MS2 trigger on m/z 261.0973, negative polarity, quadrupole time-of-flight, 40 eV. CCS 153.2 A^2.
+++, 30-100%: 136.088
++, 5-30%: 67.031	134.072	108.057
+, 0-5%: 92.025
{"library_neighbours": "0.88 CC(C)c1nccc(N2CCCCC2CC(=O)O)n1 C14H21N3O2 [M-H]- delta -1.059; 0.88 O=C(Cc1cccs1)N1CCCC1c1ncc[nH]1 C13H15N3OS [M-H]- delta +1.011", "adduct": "[M-H]-", "neutral_mass": "262.1041", "formula": "C10H13F3N4O", "fragments": "136.088 C7H10N3-, 134.072 C7H8N3-, 92.025 C4H2N3-", "name": "2-(1H-pyrazol-5-yl)-N-(2,2,2-trifluoroethyl)pyrrolidine-1-carboxamide", "smiles": "O=C(NCC(F)(F)F)N1CCCC1c1ccn[nH]1"}
